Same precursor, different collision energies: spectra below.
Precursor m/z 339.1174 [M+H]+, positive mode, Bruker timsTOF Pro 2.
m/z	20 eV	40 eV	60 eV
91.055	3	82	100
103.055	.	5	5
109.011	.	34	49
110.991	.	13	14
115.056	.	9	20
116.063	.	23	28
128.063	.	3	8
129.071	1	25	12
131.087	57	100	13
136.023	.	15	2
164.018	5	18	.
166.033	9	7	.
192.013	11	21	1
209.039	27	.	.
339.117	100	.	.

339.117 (C19H19N2O2S+) dominates at low energy and 91.055 (C7H7+) at high energy.
Q: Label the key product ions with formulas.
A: 192.013 C9H6NO2S+; 164.018 C8H6NOS+; 136.023 C7H6NS+; 131.087 C10H11+; 129.071 C10H9+; 116.063 C9H8+; 115.056 C9H7+; 91.055 C7H7+
Q: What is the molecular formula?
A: C19H18N2O2S
Q: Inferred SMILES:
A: O=C(Cc1coc(-c2cccs2)n1)NC1CC(c2ccccc2)C1
